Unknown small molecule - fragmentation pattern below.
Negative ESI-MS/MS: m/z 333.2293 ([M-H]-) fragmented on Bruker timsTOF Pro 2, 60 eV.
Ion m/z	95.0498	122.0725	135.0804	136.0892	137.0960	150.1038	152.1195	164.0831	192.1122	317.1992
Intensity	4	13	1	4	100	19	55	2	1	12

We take [M-H]-, so the intact neutral weighs 333.2293 + 1.0073 = 334.2366 Da.
Candidates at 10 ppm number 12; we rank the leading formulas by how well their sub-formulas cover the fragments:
C18H30N4O2 -0.9 ppm, 100%
C16H29F3N4 +6.4 ppm, 100%
C14H26N10 +7.1 ppm, 100%
Peak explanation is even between C18H30N4O2 and C14H26N10. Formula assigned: C18H30N4O2 (-0.9 ppm, RDBE 6).
Fragment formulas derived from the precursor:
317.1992 C17H25N4O2-, loss of CH4
152.1195 C8H14N3-, loss of C10H15NO2
150.1038 C8H12N3-, loss of C10H17NO2
137.0960 C9H13O-, loss of C9H16N4O
136.0892 C7H10N3-, loss of C11H19NO2
122.0725 C6H8N3-, loss of C12H21NO2
95.0498 C6H7O-, loss of C12H22N4O
Conclusion: N-(3-tert-butyl-1-methyl-1H-pyrazol-5-yl)-2-(octahydro-2H-1,4-benzoxazin-4-yl)acetamide, C18H30N4O2, Cn1nc(C(C)(C)C)cc1NC(=O)CN1CCOC2CCCCC21.
